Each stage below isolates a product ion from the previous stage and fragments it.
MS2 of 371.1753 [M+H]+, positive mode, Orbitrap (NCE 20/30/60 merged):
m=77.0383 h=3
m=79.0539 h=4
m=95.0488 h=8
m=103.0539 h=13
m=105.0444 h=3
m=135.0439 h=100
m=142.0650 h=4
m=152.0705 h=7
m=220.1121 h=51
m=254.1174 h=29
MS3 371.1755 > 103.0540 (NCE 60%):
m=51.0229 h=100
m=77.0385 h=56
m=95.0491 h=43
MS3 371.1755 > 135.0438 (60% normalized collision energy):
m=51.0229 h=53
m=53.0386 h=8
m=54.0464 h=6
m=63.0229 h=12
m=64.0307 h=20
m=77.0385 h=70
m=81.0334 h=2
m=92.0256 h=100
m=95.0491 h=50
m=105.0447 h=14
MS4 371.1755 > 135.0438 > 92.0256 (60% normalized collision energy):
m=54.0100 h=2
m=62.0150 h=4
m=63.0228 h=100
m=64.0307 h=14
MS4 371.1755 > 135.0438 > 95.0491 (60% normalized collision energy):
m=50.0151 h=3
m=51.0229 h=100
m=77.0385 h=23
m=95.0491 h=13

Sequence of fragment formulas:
C24H23N2O2+ -(C16H16N2O2)-> C8H7+
C24H23N2O2+ -(C16H16N2)-> C8H7O2+ -(C2H3O)-> C6H4O+
C24H23N2O2+ -(C16H16N2)-> C8H7O2+ -(C2O)-> C6H7O+
{"formula": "C24H22N2O2", "smiles": "COc1ccccc1C(=O)NCC(c1ccccc1)c1c[nH]c2ccccc12"}
